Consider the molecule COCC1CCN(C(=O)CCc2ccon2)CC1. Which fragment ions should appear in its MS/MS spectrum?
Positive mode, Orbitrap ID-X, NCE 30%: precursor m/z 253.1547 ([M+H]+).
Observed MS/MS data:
strong (>30%): 124.0398 130.1232
medium (5-30%): 96.0447 98.0967
weak (<5%): 253.1564
